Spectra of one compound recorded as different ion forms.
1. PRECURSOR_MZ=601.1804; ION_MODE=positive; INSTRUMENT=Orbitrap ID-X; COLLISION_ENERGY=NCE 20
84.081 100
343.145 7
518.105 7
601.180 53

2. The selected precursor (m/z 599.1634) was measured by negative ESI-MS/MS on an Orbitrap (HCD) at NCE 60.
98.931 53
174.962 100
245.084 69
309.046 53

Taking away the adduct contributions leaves 600.1731 from 601.1804 as [M+H]+, 600.1707 from 599.1634 as [M-H]-.
Q: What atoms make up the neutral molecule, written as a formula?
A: C31H29ClN6O3S
Q: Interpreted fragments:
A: from the [M+H]+ precursor, 518.105 C26H21ClN5O3S+, 84.081 C5H10N+
Q: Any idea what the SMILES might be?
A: Cc1ccc2c(NS(=O)(=O)c3ccccc3Cl)cccc2c1Oc1ncccc1-c1ccnc(NC2CCCNC2)n1
Q: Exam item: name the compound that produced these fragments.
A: Kira8
